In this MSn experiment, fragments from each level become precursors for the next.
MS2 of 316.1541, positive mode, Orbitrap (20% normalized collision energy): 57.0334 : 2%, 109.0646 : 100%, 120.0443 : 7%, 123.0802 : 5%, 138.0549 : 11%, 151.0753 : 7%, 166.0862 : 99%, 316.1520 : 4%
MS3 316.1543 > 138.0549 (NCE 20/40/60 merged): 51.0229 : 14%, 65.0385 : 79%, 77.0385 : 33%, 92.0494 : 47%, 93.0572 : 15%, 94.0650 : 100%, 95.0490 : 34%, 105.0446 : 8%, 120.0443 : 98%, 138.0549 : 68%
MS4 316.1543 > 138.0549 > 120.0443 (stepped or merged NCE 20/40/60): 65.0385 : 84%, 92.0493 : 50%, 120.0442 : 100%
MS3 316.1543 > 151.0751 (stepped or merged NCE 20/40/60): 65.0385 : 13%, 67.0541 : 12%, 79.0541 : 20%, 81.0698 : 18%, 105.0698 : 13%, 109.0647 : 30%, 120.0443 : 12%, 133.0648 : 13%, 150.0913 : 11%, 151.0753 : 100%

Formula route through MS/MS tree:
C18H22NO4+ -(C11H14O2)-> C7H8NO2+ -(H2O)-> C7H6NO+
C18H22NO4+ -(C9H11NO2)-> C9H11O2+
adduct: [M+H]+
formula: C18H21NO4
smiles: CCOC(=O)c1ccc(NC(=O)CCc2ccc(CC)o2)cc1
